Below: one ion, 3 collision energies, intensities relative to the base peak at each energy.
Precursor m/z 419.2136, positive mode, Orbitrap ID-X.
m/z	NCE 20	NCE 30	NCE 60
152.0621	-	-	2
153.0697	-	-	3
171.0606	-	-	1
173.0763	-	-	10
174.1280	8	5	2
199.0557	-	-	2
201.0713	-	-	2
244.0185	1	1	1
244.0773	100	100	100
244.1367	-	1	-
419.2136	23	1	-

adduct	[M+H]+
fragments	244.0773 C14H11FNO2+; 173.0763 C12H10F+
formula	C26H27FN2O2
smiles	Cc1cc(C)cc(C2CCCN2Cc2ccc(Oc3ccc(C(N)=O)cc3F)cc2)c1
name	Aticaprant
